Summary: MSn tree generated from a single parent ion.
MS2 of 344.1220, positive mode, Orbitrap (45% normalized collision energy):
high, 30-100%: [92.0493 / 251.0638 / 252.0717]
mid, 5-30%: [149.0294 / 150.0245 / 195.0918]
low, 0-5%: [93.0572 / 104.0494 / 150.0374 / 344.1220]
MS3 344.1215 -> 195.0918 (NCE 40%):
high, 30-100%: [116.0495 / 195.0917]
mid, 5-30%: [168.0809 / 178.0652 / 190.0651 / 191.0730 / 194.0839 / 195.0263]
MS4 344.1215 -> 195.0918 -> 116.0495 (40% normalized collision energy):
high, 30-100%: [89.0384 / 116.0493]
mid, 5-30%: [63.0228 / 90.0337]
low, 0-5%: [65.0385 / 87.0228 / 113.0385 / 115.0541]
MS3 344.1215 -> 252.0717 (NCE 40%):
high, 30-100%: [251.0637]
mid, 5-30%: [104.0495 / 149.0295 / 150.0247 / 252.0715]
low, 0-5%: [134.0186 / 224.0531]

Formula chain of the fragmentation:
C21H18N3S+ -(C6H6N)-> C15H12N2S+
Which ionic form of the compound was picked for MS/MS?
[M+H]+
Which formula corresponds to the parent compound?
C21H17N3S
What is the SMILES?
c1ccc(N=c2scc(-c3ccccc3)n2Cc2cccnc2)cc1
